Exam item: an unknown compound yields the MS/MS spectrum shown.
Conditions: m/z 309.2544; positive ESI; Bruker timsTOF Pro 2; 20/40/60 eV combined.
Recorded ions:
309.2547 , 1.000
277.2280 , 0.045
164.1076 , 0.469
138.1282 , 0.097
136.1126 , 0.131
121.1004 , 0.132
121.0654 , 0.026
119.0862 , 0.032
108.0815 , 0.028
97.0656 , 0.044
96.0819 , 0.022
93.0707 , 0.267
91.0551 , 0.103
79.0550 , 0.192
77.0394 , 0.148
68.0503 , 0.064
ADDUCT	[M+H]+
FORMULA	C18H32N2O2
SMILES	COCC(CC(C)(C)C)NC(=O)N1C2CCC1CC1(CC1)C2
